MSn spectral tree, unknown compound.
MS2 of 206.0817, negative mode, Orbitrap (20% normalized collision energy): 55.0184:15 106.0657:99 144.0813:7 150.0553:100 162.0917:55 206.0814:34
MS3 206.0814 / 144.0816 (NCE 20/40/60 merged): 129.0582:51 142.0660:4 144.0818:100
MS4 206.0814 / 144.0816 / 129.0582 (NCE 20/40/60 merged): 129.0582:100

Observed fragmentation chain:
C11H12NO3-, minus CH2O3 gives C10H10N-, minus CH3 gives C9H7N-
What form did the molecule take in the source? [M-H]-. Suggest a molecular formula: C11H13NO3. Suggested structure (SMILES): CCC(=O)Nc1c(C)cccc1C(=O)O.
